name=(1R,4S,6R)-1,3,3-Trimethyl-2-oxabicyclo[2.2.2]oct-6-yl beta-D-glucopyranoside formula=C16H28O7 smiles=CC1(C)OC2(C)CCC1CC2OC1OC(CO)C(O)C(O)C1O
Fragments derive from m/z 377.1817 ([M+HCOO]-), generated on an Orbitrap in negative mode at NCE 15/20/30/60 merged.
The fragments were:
44.9978 -- 100 = CHO2-; 59.0135 -- 2 = C2H3O2-; 207.0656 -- 2 = C11H11O4-; 249.0757 -- 2; 293.0655 -- 6; 331.1745 -- 7 = C16H27O7-; 377.1802 -- 52
